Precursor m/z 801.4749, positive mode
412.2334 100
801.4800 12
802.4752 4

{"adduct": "[2M+Na]+", "formula": "C20H31N5O3", "rdbe": "8", "instrument": "Bruker timsTOF Pro 2", "collision_energy": "20 eV", "ccs": "293.8"}
